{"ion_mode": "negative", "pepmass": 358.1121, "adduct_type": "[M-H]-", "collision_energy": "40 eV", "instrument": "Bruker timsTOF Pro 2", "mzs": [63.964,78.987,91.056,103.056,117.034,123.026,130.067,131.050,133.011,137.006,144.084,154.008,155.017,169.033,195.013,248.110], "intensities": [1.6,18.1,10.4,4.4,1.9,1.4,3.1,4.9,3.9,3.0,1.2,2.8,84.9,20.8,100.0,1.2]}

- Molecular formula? C19H21NO4S
- Formula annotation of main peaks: 195.013 C9H7O3S-, 169.033 C8H9O2S-, 155.017 C7H7O2S-, 131.050 C9H7O-, 130.067 C9H8N-, 103.056 C8H7-, 91.056 C7H7-, 78.987 CH3O2S-
- Suggested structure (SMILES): CS(=O)(=O)c1ccccc1CC(=O)N1CCc2ccccc2C1CO
